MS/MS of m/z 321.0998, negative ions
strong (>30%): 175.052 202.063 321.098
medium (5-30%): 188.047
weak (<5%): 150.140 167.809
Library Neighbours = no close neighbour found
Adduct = [M-H]-
Candidate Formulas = C17H14N4O3 (+1.5 ppm), C14H15FN4O4 (-2.0 ppm), C14H24ClO4P (-9.3 ppm); 64 CHNOPSFCl formulas within 10 ppm
Formula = C17H14N4O3
Rdbe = 13
Smiles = c1cc([N+](=O)[O-])ccc1-c1cnn(CC(=O)Nc2ccccc2)c1
Instrument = Bruker timsTOF Pro 2
Collision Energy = 20 eV
Ccs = 188.6
